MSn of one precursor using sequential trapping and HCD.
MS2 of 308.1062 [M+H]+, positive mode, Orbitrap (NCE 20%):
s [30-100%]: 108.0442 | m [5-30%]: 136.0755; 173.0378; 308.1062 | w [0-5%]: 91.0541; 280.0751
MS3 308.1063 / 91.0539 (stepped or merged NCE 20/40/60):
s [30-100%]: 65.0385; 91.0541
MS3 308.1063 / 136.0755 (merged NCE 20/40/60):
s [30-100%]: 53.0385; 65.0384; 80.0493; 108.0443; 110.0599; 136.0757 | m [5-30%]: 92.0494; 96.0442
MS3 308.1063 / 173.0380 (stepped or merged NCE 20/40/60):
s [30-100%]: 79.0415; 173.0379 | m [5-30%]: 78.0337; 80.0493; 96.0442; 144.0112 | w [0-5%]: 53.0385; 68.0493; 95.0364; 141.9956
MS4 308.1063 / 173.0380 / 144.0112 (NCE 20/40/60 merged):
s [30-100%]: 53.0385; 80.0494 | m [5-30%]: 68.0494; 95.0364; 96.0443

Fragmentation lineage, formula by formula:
C14H18N3O3S+, minus C6H8N2O2S gives C8H10NO+
C14H18N3O3S+, minus C8H9NO gives C6H9N2O2S+, minus CH3N gives C5H6NO2S+
FORMULA	C14H17N3O3S
SMILES	O=S(=O)(c1cccnc1)N(C)Cc1cccnc1OCC
NAME	N-[(2-ETHOXYPYRIDIN-3-YL)METHYL]-N-METHYLPYRIDINE-3-SULFONAMIDE
